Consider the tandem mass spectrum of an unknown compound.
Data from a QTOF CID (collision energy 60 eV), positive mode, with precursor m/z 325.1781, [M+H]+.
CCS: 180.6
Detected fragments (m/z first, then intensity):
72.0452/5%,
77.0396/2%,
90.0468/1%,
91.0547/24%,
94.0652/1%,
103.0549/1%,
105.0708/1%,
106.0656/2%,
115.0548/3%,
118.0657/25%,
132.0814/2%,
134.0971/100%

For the [M+H]+ case the neutral comes to 325.1781 - 1.0073 = 324.1708 Da.
Accurate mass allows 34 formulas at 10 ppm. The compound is C17H20N6O (+3.0 ppm, 11 rings plus double bonds).
Going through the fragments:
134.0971 C9H12N+, loss of C8H9N5O
118.0657 C8H8N+, loss of C9H13N5O
91.0547 C7H7+, loss of C10H14N6O; benzyl/tropylium
72.0452 C3H6NO+, loss of C14H15N5
Product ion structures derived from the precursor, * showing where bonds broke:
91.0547 *C(*)c1ccccc1
72.0452 *C(=O)N(C)C
Answer: C17H20N6O, Cc1cnn(Cc2cn(C(C(=O)N(C)C)c3ccccc3)nn2)c1
